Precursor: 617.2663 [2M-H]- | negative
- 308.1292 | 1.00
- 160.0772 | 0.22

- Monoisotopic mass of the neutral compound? 309.1365
- Which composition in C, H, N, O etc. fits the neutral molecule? C19H19NO3
- Give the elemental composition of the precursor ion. C38H37N2O6-
- Fragmentation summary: 308.1292 C19H18NO3-; 160.0772 C10H10NO-
- Annotation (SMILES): O=C(O)CC(NC(=O)c1cccc2c1CCC2)c1ccccc1
- Instrument: Bruker timsTOF Pro 2
- Energy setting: 40 eV
- Collision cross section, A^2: 240.1
